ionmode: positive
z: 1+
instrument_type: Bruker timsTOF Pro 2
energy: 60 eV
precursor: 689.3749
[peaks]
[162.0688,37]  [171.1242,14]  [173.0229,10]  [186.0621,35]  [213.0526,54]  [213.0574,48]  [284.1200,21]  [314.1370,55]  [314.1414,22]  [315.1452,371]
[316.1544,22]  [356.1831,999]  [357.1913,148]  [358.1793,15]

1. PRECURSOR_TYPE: [2M+Na]+
2. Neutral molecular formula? C19H27NO4
3. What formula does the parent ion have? C38H54N2NaO8+
4. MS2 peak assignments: 356.1831 C19H27NNaO4+, 314.1370 C16H21NNaO4+, 213.0526 C11H10NaO3+
5. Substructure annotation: amide, methoxy, benzene ring
6. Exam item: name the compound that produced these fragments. 1-[3-methoxy-4-(prop-2-en-1-yloxy)benzoyl]-4-(methoxymethyl)azepane
7. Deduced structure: C=CCOc1ccc(C(=O)N2CCCC(COC)CC2)cc1OC
